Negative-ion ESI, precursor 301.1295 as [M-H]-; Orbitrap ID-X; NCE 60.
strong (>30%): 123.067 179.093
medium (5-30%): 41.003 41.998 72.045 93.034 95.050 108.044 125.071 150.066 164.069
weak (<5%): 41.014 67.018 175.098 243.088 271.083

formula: C15H18N4O3
fragments: 179.093 C8H11N4O-; 164.069 C7H8N4O-; 123.067 C5H7N4-; 95.050 C6H7O-; 72.045 C3H6NO-
diagnostic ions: 41.998 = cyanate
smiles: Cc1cc(C(=O)Nc2nn(C)c3c2CC(C)C(=O)N3)c(C)o1
